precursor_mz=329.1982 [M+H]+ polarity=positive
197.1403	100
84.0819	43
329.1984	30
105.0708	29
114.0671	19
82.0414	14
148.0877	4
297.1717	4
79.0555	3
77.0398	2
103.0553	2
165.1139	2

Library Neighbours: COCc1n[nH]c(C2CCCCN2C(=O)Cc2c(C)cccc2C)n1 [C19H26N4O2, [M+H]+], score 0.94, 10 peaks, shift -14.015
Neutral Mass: 328.1899
Candidate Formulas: C13H27F3N4S (+0.2 ppm), C18H24N4O2 (+3.0 ppm), C13H25ClN8 (+5.6 ppm), C11H21FN10O (+7.7 ppm); 28 CHNOPSFCl formulas within 10 ppm
Formula: C18H24N4O2
Smiles: COCc1n[nH]c(C2CCCCN2C(=O)Cc2ccccc2C)n1
Instrument: Bruker timsTOF Pro 2
Collision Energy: 20/40/60 eV combined
Ccs: 179.9
